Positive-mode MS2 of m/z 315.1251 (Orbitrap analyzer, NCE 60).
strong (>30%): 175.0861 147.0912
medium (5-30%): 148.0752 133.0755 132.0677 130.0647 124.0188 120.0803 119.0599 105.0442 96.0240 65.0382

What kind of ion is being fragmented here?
[M+H]+
Which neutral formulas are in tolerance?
C16H15FN4O2 (-0.3 ppm), C12H20F2O7 (+0.4 ppm), C8H17ClF2N8O (-1.2 ppm), C8H19FN6O4S (+1.8 ppm); 24 CHNOPSFCl formulas within 5 ppm
Which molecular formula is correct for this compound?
C16H15FN4O2
Which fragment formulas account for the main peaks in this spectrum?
175.0861 C10H11N2O+, 147.0912 C9H11N2+, 133.0755 C8H9N2+, 130.0647 C9H8N+, 124.0188 C6H3FNO+
Functional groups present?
amide, lactam, pyridine, aryl fluoride
SMILES:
c1ncc(CNC(=O)c2cncc(F)c2)cc1N1CCCC1=O
